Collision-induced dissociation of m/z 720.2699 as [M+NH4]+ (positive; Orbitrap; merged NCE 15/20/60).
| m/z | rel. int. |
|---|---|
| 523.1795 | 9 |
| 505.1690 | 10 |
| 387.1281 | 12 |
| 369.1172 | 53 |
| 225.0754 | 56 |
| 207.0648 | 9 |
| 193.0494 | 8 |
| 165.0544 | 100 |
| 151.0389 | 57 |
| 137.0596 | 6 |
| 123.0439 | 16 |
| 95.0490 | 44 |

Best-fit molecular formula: C31H42O18. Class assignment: Lipids and lipid-like molecules / Saccharolipids. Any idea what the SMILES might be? CC=C1C(OC2OC(CO)C(O)C(O)C2O)OC=C(C(=O)OC)C1CC(=O)OCC1OC(OCCc2ccc(O)c(O)c2)C(O)C(O)C1O. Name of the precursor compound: Neonuezhenide. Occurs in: Ligustrum lucidum, Ligustrum japonicum.
